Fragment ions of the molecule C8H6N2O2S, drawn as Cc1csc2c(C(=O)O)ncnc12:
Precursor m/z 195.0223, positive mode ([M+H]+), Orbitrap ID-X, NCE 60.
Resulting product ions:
Peak: 44.979 / 10, Peak: 51.023 / 2, Peak: 68.979 / 4, Peak: 78.033 / 19, Peak: 81.987 / 2, Peak: 94.995 / 22, Peak: 96.044 / 2, Peak: 105.044 / 19, Peak: 119.990 / 2 C6H2NS+, Peak: 122.006 / 100, Peak: 123.013 / 2, Peak: 147.001 / 22 C7H3N2S+, Peak: 148.009 / 23 C7H4N2S+, Peak: 149.016 / 84 C7H5N2S+, Peak: 165.012 / 5 C7H5N2OS+, Peak: 167.027 / 4 C7H7N2OS+
